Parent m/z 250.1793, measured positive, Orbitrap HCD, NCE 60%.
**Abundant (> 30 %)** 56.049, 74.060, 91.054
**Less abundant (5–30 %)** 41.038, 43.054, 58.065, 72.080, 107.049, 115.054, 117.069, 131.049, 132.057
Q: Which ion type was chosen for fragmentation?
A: [M+H]+
Q: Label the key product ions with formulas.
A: 91.054 C7H7+, 74.060 C3H8NO+, 56.049 C3H6N+
Q: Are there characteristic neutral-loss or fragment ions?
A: 91.054 = benzyl/tropylium
Q: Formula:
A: C15H23NO2
Q: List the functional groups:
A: alcohol; secondary amine; benzene ring
Q: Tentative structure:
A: C=CCc1ccccc1OCC(O)CNC(C)C
Q: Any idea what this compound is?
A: Alprenolol
